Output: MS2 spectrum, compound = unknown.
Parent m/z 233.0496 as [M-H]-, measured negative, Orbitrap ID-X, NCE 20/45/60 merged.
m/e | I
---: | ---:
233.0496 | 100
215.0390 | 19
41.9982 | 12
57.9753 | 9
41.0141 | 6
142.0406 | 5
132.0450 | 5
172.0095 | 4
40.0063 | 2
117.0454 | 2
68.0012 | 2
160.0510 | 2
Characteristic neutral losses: H2O (water) to 215.0390. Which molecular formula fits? C10H10N4OS. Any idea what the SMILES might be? CSc1nc(=O)c(-c2ccccc2N)n[nH]1.
